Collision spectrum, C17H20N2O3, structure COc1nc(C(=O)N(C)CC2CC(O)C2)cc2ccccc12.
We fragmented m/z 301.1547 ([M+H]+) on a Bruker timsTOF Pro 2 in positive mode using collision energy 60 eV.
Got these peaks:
143.037   100 <C9H5NO+>; 115.042   54 <C8H5N+>; 158.061   16 <C10H8NO+>; 114.034   4 <C8H4N+>; 89.039   3
Collision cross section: 170.4
